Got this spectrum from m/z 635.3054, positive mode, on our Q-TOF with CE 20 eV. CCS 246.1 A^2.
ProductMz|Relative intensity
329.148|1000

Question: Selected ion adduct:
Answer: [2M+Na]+
Question: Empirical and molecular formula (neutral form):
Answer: C16H22N2O4
Question: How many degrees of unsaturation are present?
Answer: 7
